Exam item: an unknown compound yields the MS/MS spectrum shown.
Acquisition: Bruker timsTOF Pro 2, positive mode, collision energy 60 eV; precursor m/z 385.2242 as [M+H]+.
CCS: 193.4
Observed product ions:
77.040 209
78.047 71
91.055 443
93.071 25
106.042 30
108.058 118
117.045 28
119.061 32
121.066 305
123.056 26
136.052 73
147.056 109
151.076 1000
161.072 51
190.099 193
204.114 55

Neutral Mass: 384.2161
Precursor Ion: C21H29N4O3+
Formula: C21H28N4O3
Smiles: COc1cc(CN2CCC(Nc3ccc(C(=O)N(C)C)cn3)C2)cc(OC)c1
